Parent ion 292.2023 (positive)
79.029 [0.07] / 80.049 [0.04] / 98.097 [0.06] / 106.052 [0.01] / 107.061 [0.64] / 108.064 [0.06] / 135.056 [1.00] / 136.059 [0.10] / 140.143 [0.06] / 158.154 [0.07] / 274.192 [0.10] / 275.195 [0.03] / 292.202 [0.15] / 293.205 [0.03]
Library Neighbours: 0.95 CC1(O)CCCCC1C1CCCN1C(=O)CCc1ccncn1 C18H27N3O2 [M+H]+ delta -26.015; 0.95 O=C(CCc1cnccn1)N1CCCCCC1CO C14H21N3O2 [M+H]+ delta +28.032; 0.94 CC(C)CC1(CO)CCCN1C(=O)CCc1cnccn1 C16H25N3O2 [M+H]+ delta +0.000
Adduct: [M+H]+
Formula: C16H25N3O2
Fragments: 274.192 C16H24N3O+, 158.154 C9H20NO+, 135.056 C7H7N2O+, 107.061 C6H7N2+, 79.029 C4H3N2+
Smiles: CC(O)CC1CCCCCN1C(=O)CCc1cnccn1
Instrument: Bruker timsTOF Pro 2
Collision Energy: 20/40/60 eV combined
Ccs: 169.2
